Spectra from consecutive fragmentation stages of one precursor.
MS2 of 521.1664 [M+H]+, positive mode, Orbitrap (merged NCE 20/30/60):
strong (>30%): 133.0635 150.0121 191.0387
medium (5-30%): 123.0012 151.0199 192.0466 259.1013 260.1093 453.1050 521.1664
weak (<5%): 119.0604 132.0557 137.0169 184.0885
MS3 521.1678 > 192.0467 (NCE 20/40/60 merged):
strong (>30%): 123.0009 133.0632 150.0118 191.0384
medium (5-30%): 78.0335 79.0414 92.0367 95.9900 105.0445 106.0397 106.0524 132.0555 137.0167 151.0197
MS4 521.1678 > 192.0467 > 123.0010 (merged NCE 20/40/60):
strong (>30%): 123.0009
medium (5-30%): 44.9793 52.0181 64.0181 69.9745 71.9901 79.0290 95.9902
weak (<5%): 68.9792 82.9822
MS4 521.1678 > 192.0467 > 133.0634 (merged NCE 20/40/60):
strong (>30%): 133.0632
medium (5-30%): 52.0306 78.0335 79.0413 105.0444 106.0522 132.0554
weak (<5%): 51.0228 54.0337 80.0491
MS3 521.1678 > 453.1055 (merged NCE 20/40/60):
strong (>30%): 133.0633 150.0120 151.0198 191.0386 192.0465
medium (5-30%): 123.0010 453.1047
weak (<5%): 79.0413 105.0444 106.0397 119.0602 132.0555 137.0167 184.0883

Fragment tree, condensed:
C27H29N4O3S2+ -(C5H8)-> C22H21N4O3S2+
FORMULA	C27H28N4O3S2
SMILES	Cc1cc(OCc2nnc(SC3CCCC3)n2-c2cccnc2)ccc1-c1ccc(S(C)(=O)=O)cc1
